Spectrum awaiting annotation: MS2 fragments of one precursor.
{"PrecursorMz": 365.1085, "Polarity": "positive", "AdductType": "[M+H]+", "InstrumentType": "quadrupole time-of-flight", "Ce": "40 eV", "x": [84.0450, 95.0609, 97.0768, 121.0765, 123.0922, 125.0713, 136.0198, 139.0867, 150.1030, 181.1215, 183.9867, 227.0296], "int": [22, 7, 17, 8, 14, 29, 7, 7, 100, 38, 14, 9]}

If [M+H]+ is correct, the neutral compound is 365.1085 - 1.0073 = 364.1012 Da.
formula_candidates=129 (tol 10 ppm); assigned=C16H17FN4O3S; error=+1.9 ppm; rdbe=10
Which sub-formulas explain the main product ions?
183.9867 C7H3FNO2S+, loss of C9H15N3O
150.1030 C8H12N3+, loss of C8H6FNO3S
125.0713 C6H9N2O+, loss of C10H9FN2O2S
97.0768 C5H9N2+, loss of C11H9FN2O3S
84.0450 C4H6NO+, loss of C12H12FN3O2S
Correct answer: CCn1cc(C2CN(S(=O)(=O)c3ccc(F)cc3C#N)CCO2)cn1 with formula C16H17FN4O3S
